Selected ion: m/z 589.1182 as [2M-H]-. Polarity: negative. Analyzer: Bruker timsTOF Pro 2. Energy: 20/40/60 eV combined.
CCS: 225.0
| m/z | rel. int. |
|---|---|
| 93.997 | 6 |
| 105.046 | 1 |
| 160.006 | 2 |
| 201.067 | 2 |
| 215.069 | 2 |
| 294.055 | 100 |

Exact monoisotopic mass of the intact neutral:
295.0627
Write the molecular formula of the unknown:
C12H13N3O4S
Main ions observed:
93.997 CH4NO2S-
Give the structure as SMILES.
O=C(NCc1cccnc1)c1coc(S(=O)(=O)NC)c1
What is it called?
5-(methylsulfamoyl)-N-[(pyridin-3-yl)methyl]furan-3-carboxamide
